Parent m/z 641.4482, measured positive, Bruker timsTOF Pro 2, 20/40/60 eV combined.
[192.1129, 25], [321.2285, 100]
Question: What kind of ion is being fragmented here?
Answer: [2M+H]+
Question: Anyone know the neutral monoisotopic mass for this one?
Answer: 320.2212
Question: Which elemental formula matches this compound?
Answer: C17H28N4O2
Question: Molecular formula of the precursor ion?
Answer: C34H57N8O4+
Question: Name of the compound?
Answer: N-[(2,5-dimethyloxolan-3-yl)methyl]-2-(1-methylpiperidin-4-yl)-1H-imidazole-4-carboxamide
Question: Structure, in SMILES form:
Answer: CC1CC(CNC(=O)c2c[nH]c(C3CCN(C)CC3)n2)C(C)O1
